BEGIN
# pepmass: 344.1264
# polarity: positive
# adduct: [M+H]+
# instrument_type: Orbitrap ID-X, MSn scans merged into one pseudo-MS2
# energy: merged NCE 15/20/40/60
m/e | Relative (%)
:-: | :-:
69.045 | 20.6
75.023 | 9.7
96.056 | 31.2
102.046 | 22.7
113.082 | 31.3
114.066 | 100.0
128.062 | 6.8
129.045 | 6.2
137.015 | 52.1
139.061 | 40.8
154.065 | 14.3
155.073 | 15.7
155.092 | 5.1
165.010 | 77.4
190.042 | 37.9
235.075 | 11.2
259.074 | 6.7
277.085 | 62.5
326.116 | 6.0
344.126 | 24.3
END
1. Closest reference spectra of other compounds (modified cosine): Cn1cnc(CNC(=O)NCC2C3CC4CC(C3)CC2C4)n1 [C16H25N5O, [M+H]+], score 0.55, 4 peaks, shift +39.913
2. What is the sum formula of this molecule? C17H18ClN5O
3. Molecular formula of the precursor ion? C17H19ClN5O+
4. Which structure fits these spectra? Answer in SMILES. Cn1cnc(CNC(=O)CC(c2ccc(Cl)cc2)n2cccc2)n1
